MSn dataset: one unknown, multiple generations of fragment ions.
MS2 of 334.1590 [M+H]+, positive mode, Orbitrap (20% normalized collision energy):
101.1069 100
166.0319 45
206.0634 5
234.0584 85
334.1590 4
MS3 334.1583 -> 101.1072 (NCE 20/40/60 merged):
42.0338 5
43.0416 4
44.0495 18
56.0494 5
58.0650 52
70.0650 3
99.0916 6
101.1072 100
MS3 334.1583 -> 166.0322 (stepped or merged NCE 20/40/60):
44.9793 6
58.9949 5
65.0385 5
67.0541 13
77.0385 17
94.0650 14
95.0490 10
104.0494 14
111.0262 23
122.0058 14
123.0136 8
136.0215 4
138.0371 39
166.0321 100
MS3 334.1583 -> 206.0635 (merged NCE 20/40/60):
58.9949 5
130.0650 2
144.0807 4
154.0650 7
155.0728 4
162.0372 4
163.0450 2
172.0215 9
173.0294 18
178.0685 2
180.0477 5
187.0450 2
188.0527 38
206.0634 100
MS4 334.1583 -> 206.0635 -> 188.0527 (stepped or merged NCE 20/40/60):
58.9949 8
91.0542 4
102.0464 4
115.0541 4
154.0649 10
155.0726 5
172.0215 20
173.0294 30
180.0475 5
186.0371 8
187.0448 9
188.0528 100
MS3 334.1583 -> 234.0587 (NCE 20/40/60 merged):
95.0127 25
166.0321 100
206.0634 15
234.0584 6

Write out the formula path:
C17H24N3O2S+ -(C12H11NO2S)-> C5H13N2+
C17H24N3O2S+ -(C9H16N2O)-> C8H8NOS+
C17H24N3O2S+ -(C6H12N2O)-> C11H12NOS+ -(H2O)-> C11H10NS+
C17H24N3O2S+ -(C5H12N2)-> C12H12NO2S+
What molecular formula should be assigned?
C17H23N3O2S
Give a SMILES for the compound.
Cc1sc(NC(=O)c2ccco2)c(CN2CCN(C)CC2)c1C
What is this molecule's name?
N-{4,5-dimethyl-3-[(4-methylpiperazin-1-yl)methyl]thiophen-2-yl}furan-2-carboxamide
